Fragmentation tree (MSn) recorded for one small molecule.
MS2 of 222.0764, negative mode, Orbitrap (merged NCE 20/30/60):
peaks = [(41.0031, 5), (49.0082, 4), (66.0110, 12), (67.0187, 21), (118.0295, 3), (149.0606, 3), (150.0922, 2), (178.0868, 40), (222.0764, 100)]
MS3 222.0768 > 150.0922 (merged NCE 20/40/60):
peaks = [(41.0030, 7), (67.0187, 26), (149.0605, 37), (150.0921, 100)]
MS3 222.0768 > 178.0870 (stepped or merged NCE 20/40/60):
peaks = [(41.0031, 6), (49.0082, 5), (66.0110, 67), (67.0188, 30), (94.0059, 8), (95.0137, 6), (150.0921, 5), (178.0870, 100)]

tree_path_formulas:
C11H12NO4- -(C2O3)-> C9H12NO-
C11H12NO4- -(CO2)-> C10H12NO2-
Q: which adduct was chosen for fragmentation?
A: [M-H]-
Q: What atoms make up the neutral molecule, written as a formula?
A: C11H13NO4
Q: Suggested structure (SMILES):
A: O=C(O)C1CCN(C(=O)c2ccco2)CC1
